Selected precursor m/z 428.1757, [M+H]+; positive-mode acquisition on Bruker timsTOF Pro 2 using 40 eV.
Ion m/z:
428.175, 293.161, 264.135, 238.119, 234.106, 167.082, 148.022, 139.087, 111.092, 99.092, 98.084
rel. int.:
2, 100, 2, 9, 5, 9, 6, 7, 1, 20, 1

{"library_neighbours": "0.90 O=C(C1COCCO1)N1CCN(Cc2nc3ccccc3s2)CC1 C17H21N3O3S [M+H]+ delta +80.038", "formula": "C21H25N5O3S", "groups": "amide, imide, tertiary amine, urea, benzene ring, piperazine, thiazole", "smiles": "O=C(CN1C(=O)NC2(CCCC2)C1=O)N1CCN(Cc2nc3ccccc3s2)CC1"}
